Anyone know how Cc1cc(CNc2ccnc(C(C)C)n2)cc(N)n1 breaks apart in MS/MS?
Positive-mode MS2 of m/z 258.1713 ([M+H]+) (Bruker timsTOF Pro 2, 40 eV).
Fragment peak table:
94.0657 = 1000
121.0763 = 664
122.0840 = 303
138.1028 = 231
80.0500 = 183
258.1735 = 133
242.1396 = 133
104.0501 = 92
122.0720 = 82
172.0875 = 67
77.0387 = 57
217.1447 = 55
109.0764 = 54
123.0787 = 48
106.0527 = 47
189.1148 = 41
